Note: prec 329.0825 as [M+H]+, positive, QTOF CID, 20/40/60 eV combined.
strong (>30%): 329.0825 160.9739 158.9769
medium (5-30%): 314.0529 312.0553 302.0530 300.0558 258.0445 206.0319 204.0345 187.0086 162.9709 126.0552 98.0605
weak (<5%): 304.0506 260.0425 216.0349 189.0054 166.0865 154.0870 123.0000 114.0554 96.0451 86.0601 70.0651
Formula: C15H18Cl2N2O2
Smiles: CC(CNC(=O)C1CCC(=O)NC1)c1c(Cl)cccc1Cl
